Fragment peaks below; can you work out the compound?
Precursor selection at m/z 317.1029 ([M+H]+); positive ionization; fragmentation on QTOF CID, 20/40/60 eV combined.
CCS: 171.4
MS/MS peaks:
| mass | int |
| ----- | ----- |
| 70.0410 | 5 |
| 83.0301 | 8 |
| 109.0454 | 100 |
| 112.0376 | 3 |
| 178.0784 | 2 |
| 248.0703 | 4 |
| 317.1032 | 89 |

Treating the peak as [M+H]+ leaves a neutral of 317.1029 - 1.0073 = 316.0956 Da.
Formula: C13H12F4N4O, +2.8 ppm, RDBE 8 (one of 62 candidates at 10 ppm).
Annotated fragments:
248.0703 C11H10F4NO+, loss of C2H3N3
112.0376 C3H5F3N+, loss of C10H8FN3O
70.0410 C2H4N3+, loss of C11H9F4NO
Assign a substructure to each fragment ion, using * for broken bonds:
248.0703 *CC(=O)N(Cc1ccc(F)cc1)CC(F)(F)F
112.0376 *CN(*)CC(F)(F)F
70.0410 *n1cncn1
It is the C13H12F4N4O compound drawn as O=C(Cn1cncn1)N(Cc1ccc(F)cc1)CC(F)(F)F.
